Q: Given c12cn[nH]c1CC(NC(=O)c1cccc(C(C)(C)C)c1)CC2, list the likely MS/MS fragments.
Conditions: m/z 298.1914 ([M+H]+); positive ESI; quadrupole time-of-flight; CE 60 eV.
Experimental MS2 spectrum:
{"peaks": [[67.055, 2], [77.039, 20], [78.034, 2], [80.050, 10], [91.055, 4], [93.058, 5], [94.066, 40], [104.050, 6], [105.047, 2], [105.070, 4], [106.053, 5], [119.061, 3], [121.076, 100]]}
CCS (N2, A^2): 184.4
